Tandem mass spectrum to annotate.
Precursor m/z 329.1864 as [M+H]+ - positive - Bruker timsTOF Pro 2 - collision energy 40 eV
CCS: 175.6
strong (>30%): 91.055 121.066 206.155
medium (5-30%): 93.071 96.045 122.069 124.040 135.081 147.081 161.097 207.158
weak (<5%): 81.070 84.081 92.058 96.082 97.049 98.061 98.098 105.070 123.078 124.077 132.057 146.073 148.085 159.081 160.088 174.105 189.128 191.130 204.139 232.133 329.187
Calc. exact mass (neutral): 328.1787. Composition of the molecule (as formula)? C19H24N2O3. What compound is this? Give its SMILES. COc1ccccc1CC1CCCN(C(=O)Cc2cc(C)on2)C1.
